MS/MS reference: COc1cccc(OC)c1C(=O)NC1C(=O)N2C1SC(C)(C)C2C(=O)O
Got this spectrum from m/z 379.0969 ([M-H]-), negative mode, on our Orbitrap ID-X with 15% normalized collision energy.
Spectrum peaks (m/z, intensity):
(238.0537,100) (C11H12NO3S-),(301.1184,6) (C16H17N2O4-),(335.1060,6) (C16H19N2O4S-),(223.0305,3)
